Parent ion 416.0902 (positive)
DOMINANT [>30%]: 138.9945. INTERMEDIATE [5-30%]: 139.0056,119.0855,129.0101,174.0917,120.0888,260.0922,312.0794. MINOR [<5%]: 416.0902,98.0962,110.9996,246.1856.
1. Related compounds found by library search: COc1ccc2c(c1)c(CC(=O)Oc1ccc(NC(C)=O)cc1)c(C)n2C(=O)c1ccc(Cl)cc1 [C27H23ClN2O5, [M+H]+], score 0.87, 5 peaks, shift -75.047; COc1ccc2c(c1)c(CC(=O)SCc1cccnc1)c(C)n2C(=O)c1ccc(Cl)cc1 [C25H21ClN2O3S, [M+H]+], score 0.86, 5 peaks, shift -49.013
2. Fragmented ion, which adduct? [M+H]+
3. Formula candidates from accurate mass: C21H18ClNO6 (+1.6 ppm), C10H22ClF3N5O3PS (+1.8 ppm), C13H16F3N3O9 (-2.3 ppm), C16H18ClF4NO5 (+4.7 ppm), C28H11F2NO (+4.9 ppm); 114 CHNOPSFCl formulas within 5 ppm
4. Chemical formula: C21H18ClNO6
5. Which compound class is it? Indoles and derivatives / Benzoylindoles
6. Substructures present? carboxylic acid; ester; methoxy; benzene ring; indole; aryl chloride
7. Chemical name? acemetacin
8. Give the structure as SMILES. COc1ccc2c(c1)c(CC(=O)OCC(=O)O)c(C)n2C(=O)c1ccc(Cl)cc1
9. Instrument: Orbitrap ID-X
10. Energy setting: merged NCE 15/20/60
